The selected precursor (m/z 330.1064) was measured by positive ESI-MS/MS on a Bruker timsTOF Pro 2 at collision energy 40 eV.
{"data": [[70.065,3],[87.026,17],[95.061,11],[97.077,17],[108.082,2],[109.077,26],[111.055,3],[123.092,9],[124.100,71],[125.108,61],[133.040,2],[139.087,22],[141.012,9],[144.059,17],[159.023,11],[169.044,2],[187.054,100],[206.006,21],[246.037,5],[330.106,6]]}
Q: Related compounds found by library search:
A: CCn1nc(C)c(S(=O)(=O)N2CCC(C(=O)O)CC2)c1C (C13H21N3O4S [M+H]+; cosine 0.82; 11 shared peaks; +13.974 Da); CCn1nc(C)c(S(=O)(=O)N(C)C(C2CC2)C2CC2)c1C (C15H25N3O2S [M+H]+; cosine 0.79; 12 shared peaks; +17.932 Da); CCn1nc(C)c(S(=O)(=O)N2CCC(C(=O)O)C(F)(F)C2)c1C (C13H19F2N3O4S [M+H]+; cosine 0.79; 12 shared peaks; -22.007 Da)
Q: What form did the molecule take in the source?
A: [M+H]+
Q: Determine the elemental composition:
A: C12H19N5O2S2
Q: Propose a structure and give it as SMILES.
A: CCn1nc(C)c(S(=O)(=O)Nc2nnc(C(C)C)s2)c1C
